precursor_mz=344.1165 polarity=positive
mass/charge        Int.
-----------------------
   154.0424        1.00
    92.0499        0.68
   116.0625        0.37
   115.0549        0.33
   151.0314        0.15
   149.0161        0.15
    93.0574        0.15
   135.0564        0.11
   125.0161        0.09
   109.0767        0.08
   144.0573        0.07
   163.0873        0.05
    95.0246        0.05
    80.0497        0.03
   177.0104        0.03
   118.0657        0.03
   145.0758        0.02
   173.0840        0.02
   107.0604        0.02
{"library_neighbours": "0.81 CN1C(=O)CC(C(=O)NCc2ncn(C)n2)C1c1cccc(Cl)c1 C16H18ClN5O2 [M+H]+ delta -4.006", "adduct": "[M+H]+", "neutral_mass": "343.1088", "formula": "C18H18ClN3O2", "precursor_ion": "C18H19ClN3O2+", "fragments": "154.0424 C8H9ClN+; 116.0625 C9H8+; 92.0499 C6H6N+", "diagnostic_ions": "125.0161 = chlorobenzyl", "groups": "amide; lactam; benzene ring; pyridine; aryl chloride", "smiles": "CN1C(=O)CC(C(=O)NCc2cccnc2)C1c1cccc(Cl)c1", "name": "2-(3-chlorophenyl)-1-methyl-5-oxo-N-[(pyridin-3-yl)methyl]pyrrolidine-3-carboxamide", "instrument": "Bruker timsTOF Pro 2", "collision_energy": "60 eV", "ccs": "180.8"}
